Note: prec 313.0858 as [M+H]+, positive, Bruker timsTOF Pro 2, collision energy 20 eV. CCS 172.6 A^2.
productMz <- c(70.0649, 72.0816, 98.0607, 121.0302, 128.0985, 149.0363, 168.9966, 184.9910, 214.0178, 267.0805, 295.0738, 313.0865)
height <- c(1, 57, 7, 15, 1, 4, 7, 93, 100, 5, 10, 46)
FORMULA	C13H16N2O5S
SMILES	CN(C(=O)CNS(=O)(=O)c1ccc(C(=O)O)cc1)C1CC1
